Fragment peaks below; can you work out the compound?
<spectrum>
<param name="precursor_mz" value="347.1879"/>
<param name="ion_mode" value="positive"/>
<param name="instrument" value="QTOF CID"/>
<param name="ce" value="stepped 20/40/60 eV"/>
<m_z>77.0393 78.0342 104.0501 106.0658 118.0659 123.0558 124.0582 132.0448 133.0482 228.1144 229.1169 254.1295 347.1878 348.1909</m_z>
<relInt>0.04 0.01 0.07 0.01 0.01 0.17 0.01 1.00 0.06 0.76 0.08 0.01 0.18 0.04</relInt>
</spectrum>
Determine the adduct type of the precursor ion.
[M+H-H2O]+
Predicted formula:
C21H24N4O2
Propose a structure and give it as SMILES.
CCN(CC(=O)Nc1cccc(NC(C)=O)c1)Cc1ccc2[nH]ccc2c1
Compound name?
N-(3-acetamidophenyl)-2-{ethyl[(1H-indol-5-yl)methyl]amino}acetamide
